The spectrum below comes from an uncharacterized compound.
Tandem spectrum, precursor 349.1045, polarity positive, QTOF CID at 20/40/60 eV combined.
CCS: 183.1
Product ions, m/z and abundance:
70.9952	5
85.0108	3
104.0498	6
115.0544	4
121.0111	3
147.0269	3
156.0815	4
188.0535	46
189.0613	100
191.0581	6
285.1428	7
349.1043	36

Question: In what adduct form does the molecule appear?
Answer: [M+H]+
Question: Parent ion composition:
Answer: C17H21N2O2S2+
Question: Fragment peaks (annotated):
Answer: 189.0613 C11H11NS+, 188.0535 C11H10NS+, 70.9952 C3H3S+
Question: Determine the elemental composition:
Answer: C17H20N2O2S2
Question: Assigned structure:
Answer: Cc1nc(-c2ccccc2)sc1CS(=O)(=O)CCC(C)(C)C#N
